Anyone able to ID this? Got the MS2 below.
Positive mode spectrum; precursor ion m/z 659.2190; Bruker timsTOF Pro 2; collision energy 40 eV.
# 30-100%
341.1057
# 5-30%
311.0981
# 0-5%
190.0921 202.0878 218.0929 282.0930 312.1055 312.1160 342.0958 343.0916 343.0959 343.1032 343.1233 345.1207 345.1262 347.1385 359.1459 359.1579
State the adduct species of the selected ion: [2M+Na]+
Monoisotopic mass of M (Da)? 318.1150
Formula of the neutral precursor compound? C15H18N4O2S
Sum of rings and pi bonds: 9
Groups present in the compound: amide, methoxy, benzene ring, piperazine
Structure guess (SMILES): COc1ccccc1C(=O)N1CCN(c2nc(C)ns2)CC1
